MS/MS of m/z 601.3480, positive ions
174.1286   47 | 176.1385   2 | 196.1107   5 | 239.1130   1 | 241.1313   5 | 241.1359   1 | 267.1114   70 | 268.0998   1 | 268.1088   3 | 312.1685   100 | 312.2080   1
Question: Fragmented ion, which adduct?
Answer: [2M+Na]+
Question: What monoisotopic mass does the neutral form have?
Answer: 289.1790
Question: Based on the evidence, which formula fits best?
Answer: C16H23N3O2
Question: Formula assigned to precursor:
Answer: C32H46N6NaO4+
Question: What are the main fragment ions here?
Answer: 312.1685 C16H23N3NaO2+, 267.1114 C14H16N2NaO2+, 241.1313 C13H18N2NaO+, 196.1107 C12H15NNa+, 174.1286 C12H16N+
Question: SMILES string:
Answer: CCNC(=O)NC(=O)C(C)N1CCC(c2ccccc2)C1
Question: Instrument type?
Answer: Bruker timsTOF Pro 2
Question: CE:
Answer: 40 eV
Question: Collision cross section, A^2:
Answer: 255.4
